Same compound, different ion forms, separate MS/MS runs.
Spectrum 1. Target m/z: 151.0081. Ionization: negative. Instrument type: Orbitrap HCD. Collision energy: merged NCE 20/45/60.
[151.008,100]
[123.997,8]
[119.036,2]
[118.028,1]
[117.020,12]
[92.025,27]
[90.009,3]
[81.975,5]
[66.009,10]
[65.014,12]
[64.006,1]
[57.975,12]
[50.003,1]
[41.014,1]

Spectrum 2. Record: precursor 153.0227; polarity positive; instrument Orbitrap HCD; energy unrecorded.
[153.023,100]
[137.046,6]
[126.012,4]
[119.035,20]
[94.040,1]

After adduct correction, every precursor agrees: 152.0154 from 151.0081 as [M-H]-; 152.0154 from 153.0227 as [M+H]+.
{"formula": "C5H4N4S", "fragments": "from the [M-H]- precursor, 117.020 C5HN4-", "class": "Purines and purine derivatives", "name": "mercaptopurine", "smiles": "c12[nH]cnc1ncnc2S"}
